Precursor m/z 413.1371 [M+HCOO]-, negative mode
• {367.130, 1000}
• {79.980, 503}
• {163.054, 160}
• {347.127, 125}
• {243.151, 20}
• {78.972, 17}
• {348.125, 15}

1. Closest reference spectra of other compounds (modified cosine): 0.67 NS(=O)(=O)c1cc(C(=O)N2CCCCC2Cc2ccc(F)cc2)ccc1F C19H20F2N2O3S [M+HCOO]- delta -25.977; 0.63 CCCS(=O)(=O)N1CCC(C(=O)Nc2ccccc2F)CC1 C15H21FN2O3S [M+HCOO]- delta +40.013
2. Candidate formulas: C15H23F3N2O3S (+2.0 ppm), C11H25ClF3N4O2P (+9.0 ppm), C15H29O6PS (-9.1 ppm); 102 CHNOPSFCl formulas within 10 ppm
3. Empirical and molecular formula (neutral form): C15H23F3N2O3S
4. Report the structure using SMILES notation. NS(=O)(=O)C1CCN(C(=O)C2C3CCC(CC3)C2C(F)(F)F)CC1
5. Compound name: rac-1-[(2R,3R)-3-(trifluoromethyl)bicyclo[2.2.2]octane-2-carbonyl]piperidine-4-sulfonamide
6. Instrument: Bruker timsTOF Pro 2
7. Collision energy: 40 eV
8. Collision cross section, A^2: 201.9
